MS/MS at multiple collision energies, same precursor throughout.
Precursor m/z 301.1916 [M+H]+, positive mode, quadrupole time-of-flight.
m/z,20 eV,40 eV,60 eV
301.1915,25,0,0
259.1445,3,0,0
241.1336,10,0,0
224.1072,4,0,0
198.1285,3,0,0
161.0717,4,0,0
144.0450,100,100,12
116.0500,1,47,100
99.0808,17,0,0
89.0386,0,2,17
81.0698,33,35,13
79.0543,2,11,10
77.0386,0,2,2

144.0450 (C9H6NO+) is most intense at low collision energy but is overtaken by 116.0500 (C8H6N+) at high collision energy.
1. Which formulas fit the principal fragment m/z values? 241.1336 C15H17N2O+; 144.0450 C9H6NO+; 116.0500 C8H6N+; 99.0808 C6H11O+; 81.0698 C6H9+; 79.0543 C6H7+
2. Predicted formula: C18H24N2O2
3. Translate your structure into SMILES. CC(C)OC1CC(NC(=O)c2cccc3cc[nH]c23)C1(C)C
